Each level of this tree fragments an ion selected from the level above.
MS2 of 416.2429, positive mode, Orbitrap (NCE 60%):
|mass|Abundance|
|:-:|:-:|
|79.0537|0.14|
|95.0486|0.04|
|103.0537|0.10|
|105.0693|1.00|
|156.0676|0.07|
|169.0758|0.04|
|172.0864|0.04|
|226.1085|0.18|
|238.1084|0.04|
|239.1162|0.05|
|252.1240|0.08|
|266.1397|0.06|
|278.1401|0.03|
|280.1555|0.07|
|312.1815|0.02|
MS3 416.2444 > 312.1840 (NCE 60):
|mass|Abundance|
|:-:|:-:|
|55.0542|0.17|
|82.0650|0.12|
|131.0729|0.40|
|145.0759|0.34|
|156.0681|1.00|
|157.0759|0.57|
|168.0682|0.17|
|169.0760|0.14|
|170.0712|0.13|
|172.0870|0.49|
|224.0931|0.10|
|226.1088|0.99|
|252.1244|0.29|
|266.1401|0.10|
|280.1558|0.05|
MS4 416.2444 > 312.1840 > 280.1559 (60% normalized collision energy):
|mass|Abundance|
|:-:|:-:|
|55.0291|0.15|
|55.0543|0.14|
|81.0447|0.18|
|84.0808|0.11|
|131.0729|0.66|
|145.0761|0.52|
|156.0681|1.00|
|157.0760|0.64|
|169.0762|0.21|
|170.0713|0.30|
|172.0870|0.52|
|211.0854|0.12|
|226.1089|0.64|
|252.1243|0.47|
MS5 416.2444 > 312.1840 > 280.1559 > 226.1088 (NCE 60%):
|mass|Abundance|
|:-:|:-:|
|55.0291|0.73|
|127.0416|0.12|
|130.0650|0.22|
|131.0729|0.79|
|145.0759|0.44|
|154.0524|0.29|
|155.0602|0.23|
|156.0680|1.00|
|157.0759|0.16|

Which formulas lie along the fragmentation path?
C25H30N5O+ -(C8H8)-> C17H22N5O+ -(CH4O)-> C16H18N5+ -(C4H6)-> C12H12N5+
1. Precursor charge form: [M+H]+
2. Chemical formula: C25H29N5O
3. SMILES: COCC1CCN(c2nnc(-c3cn(C)c4ccccc34)n2CCc2ccccc2)C1
